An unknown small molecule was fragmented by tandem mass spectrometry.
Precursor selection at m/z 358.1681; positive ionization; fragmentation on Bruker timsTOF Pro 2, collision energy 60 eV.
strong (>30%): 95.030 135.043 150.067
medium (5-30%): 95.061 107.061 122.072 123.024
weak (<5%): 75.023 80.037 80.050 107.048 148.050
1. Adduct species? [M+H]+
2. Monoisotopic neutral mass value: 357.1601
3. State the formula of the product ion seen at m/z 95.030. C6H4F+
4. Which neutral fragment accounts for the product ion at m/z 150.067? C11H13FN2O
5. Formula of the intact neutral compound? C18H20FN5O2
6. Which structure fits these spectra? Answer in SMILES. CCc1ncc(NC(=O)N2CCN(C(=O)c3cccc(F)c3)CC2)cn1
